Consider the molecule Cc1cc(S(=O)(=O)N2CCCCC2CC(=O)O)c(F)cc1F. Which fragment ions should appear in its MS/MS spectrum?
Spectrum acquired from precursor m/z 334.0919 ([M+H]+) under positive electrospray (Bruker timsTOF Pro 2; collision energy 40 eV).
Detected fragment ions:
190.9988 (999), 274.0679 (499), 143.0323 (418), 127.0368 (403), 192.9975 (76), 155.0415 (60), 276.0792 (45), 84.0814 (42), 149.0311 (36), 155.0391 (31), 83.0736 (27), 95.0302 (27), 276.0645 (25), 101.0186 (24), 115.0369 (24)
